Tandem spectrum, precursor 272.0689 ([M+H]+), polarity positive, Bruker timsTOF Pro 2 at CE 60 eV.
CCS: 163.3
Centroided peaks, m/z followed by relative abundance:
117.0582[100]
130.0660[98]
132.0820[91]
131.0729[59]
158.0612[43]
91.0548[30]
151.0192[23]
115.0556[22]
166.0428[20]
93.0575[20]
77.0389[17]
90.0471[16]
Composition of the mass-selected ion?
C12H15ClNO4+
Write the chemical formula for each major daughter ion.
166.0428 C9H9ClN+; 158.0612 C10H8NO+; 93.0575 C6H7N+; 77.0389 C6H5+
Precursor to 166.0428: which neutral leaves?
C3H6O4
Signature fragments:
77.0389 = phenyl
Which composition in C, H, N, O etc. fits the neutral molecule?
C12H14ClNO4
functional_groups:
carboxylic acid, amide, methoxy, benzene ring, aryl chloride
Assigned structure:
COC(C)(C)C(=O)Nc1ccc(Cl)c(C(=O)O)c1
